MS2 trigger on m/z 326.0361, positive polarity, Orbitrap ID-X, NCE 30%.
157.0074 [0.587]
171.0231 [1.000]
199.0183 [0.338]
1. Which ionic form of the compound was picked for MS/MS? [M+H]+
2. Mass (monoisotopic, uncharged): 325.0288
3. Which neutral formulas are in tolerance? C13H12ClN3O3S (+0.1 ppm), C10H6F2N7O2P (-0.1 ppm), C14H5ClFN7 (+2.8 ppm), C9H13FN3O5PS (-2.9 ppm), C10H10ClF6NO2 (-4.9 ppm); 50 CHNOPSFCl formulas within 5 ppm
4. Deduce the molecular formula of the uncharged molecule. C13H12ClN3O3S
5. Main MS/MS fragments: 171.0231 C6H7N2O2S+; 157.0074 C5H5N2O2S+
6. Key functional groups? amide, thioether, benzene ring, pyrimidine, aryl chloride
7. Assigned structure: O=C(CSCc1cc(=O)[nH]c(=O)[nH]1)Nc1ccc(Cl)cc1
